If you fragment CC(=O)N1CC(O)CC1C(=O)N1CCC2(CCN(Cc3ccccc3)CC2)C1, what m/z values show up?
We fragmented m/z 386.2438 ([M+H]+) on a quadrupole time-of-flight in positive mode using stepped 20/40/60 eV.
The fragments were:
ABUNDANT at m/z 91.0544 [C7H7+]; 386.2449 [C22H32N3O3+].
LESS ABUNDANT at m/z 86.0602 [C4H8NO+]; 128.0709 [C6H10NO2+]; 156.0658 [C7H10NO3+]; 231.1858 [C15H23N2+].
LOW ABUNDANCE at m/z 68.0497 [C4H6N+]; 344.2337 [C20H30N3O2+].
CCS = 199.4
